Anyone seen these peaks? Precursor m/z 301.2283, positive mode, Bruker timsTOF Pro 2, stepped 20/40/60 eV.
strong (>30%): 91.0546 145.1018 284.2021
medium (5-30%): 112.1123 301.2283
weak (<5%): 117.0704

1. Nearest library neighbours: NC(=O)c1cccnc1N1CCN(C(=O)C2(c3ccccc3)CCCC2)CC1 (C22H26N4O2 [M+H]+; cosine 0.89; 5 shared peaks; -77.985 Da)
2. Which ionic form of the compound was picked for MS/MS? [M+H]+
3. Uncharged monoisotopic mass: 300.2202
4. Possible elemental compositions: C16H29FN2O2 (-0.9 ppm), C19H28N2O (+2.9 ppm), C18H33ClO (-3.2 ppm), C14H28F4N2 (+7.2 ppm), C12H25FN8 (+8.0 ppm); 8 CHNOPSFCl formulas within 10 ppm
5. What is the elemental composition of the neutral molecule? C19H28N2O
6. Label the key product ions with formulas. 284.2021 C19H26NO+, 145.1018 C11H13+, 91.0546 C7H7+
7. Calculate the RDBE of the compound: 7
8. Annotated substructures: amide; primary amine; benzene ring; piperidine
9. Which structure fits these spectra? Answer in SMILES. CC1(C)CN(C(=O)C2(c3ccccc3)CCCC2)CCC1N
10. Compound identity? 3,3-dimethyl-1-(1-phenylcyclopentanecarbonyl)piperidin-4-amine
